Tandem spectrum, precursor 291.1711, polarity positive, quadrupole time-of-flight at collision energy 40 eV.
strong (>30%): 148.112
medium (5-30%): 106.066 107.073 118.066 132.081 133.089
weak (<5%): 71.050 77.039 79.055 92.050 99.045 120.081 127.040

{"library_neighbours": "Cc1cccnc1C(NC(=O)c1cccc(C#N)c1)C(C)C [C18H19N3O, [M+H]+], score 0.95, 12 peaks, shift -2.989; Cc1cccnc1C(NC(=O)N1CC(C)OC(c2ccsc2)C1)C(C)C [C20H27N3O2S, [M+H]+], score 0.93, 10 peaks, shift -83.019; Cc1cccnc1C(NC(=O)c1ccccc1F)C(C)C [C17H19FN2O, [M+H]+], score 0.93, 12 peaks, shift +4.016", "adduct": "[M+H]+", "neutral_mass": "290.1630", "candidate_formulas": "C16H22N2O3 (+2.7 ppm), C14H27O4P (-3.0 ppm), C15H27ClO3 (-3.6 ppm); 15 CHNOPSFCl formulas within 10 ppm", "formula": "C16H22N2O3", "precursor_ion": "C16H23N2O3+", "fragments": "148.112 C10H14N+; 133.089 C9H11N+; 118.066 C8H8N+; 107.073 C7H9N+; 106.066 C7H8N+", "smiles": "COC(=O)C1CC1C(=O)NC(c1ncccc1C)C(C)C", "name": "methyl 2-{[2-methyl-1-(3-methylpyridin-2-yl)propyl]carbamoyl}cyclopropane-1-carboxylate"}
